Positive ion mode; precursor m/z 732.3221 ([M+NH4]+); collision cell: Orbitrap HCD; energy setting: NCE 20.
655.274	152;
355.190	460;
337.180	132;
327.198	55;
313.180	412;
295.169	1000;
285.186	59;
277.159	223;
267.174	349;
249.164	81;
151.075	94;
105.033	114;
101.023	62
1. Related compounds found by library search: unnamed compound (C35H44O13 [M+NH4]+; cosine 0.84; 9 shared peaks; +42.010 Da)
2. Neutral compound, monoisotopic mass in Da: 714.2888
3. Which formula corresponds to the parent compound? C37H46O14
4. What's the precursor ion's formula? C37H50NO14+
5. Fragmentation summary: 655.274 C35H43O12+; 151.075 C9H11O2+; 105.033 C7H5O+; 101.023 C4H5O3+
6. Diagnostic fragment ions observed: 105.033 = benzoyl
7. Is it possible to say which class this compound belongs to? Organic acids and derivatives > Carboxylic acids and derivatives > Hexacarboxylic acids and derivatives
8. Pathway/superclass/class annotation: Terpenoids / Diterpenoids
9. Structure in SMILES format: CC(=O)OCC(=O)OC1C2C(OC(=O)c3ccccc3)C(C)CC2(O)C(OC(C)=O)C2(C)C3CC(C)(C)C(=O)C3CC1(OC(C)=O)C2OC(C)=O
10. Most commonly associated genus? Euphorbia
